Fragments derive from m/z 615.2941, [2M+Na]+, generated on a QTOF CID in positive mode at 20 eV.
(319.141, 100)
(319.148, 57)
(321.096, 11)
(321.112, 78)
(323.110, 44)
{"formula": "C15H21FN2O3"}
